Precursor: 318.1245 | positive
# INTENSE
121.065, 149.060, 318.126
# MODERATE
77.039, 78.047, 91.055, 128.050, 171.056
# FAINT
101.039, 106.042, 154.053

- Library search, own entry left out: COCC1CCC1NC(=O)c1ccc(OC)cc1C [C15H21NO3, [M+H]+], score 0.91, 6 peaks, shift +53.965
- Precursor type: [M+H]+
- Candidate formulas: C10H24ClN3O4S (-1.2 ppm), C12H20F4NO2P (+1.4 ppm), C19H15N3O2 (+2.5 ppm), C11H25ClFN3S2 (+3.1 ppm); 50 CHNOPSFCl formulas within 10 ppm
- Composition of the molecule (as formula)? C19H15N3O2
- Product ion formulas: 171.056 C10H7N2O+, 128.050 C9H6N+, 121.065 C8H9O+, 91.055 C7H7+, 78.047 C6H6+, 77.039 C6H5+
- Can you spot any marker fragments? 77.039 = phenyl
- Predicted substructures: methoxy, benzene ring, pyridine
- Identified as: 1-[5-(4-methoxy-2-methylphenyl)-1,2,4-oxadiazol-3-yl]isoquinoline
- Identify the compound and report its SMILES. COc1ccc(-c2nc(-c3nccc4ccccc34)no2)c(C)c1
- MS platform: Bruker timsTOF Pro 2
- Collision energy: 20/40/60 eV combined
